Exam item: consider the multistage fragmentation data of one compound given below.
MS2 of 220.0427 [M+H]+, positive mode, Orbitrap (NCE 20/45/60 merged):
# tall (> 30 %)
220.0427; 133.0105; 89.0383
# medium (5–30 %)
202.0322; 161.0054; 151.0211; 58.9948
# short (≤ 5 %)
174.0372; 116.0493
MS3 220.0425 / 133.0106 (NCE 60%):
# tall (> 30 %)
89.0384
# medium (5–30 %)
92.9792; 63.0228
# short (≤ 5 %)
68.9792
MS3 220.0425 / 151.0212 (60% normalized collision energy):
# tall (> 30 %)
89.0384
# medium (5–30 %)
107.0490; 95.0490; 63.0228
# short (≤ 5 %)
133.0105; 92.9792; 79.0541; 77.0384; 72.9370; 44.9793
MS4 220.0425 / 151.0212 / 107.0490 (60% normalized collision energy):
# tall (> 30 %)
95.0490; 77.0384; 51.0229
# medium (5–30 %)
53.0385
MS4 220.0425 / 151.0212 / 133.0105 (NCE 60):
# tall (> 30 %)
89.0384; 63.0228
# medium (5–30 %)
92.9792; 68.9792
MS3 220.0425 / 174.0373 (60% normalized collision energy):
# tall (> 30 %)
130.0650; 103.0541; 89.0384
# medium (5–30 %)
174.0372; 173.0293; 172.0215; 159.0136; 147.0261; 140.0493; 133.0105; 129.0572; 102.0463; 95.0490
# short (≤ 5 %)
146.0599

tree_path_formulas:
C11H10NO2S+, minus CH2O2 gives C10H8NS+
1. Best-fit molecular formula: C11H9NO2S
2. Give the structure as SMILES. c1(C(=O)O)nc(C)sc1-c1ccccc1
